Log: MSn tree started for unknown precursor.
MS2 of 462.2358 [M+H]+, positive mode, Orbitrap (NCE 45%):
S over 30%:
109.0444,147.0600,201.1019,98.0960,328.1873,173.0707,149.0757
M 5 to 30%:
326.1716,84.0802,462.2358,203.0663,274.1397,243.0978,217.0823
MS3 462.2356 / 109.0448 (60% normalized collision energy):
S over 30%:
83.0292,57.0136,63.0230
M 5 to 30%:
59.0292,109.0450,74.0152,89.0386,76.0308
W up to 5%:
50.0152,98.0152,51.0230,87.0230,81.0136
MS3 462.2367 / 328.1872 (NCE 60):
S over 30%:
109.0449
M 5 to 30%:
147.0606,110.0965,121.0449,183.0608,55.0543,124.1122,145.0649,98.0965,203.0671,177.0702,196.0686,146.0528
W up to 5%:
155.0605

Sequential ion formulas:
C28H30F2N3O+, minus C21H24FN3O gives C7H6F+
C28H30F2N3O+, minus C7H6N2O gives C21H24F2N+
Q: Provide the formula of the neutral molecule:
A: C28H29F2N3O
Q: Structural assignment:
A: O=c1[nH]c2ccccc2n1C1CCN(CCCC(c2ccc(F)cc2)c2ccc(F)cc2)CC1
Q: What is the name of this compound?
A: pimozide
